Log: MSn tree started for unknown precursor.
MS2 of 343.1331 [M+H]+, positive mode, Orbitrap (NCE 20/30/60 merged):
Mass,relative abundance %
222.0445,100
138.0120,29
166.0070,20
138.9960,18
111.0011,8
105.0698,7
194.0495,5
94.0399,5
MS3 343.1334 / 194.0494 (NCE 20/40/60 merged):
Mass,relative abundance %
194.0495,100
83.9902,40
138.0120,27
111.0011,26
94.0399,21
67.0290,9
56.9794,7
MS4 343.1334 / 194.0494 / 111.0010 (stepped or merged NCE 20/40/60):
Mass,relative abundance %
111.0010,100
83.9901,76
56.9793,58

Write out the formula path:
C16H19N6OS+, minus C9H11NO gives C7H8N5S+
FORMULA: C16H18N6OS
SMILES: CCn1nnc2c(SCC(=O)NCCc3ccccc3)ncnc21
